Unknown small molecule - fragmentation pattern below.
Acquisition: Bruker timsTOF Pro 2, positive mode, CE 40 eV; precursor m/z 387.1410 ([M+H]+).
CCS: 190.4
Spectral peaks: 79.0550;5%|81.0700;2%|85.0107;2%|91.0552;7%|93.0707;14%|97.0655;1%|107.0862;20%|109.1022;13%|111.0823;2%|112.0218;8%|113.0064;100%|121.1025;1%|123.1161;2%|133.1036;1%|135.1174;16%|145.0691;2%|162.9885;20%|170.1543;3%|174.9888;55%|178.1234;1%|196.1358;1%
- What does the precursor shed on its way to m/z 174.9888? C11H20N2O2
- What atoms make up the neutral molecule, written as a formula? C17H26N2O4S2
- Functional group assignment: urea, thiophene
- Compound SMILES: CS(=O)(=O)c1ccc(CNC(=O)NC2CCC3(CCOCC3)CC2)s1
